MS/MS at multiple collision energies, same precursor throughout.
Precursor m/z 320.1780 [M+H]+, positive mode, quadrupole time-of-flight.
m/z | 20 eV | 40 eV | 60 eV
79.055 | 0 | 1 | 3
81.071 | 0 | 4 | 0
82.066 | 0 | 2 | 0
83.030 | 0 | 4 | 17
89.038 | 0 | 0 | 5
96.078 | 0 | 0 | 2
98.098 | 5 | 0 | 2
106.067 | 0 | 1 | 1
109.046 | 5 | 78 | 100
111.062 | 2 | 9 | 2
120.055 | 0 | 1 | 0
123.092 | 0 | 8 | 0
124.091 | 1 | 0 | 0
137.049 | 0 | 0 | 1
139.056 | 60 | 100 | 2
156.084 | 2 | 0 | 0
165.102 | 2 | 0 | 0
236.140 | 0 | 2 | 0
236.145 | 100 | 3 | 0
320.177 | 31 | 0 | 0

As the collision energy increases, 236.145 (C14H19FNO+) gives way to 109.046 (C7H6F+) as the dominant ion.
FRAGMENTS: 236.145 C14H19FNO+; 139.056 C8H8FO+; 109.046 C7H6F+; 83.030 C5H4F+
FORMULA: C17H22FN3O2
SMILES: COc1ccc(F)cc1CNC1(c2noc(C)n2)CCCCC1
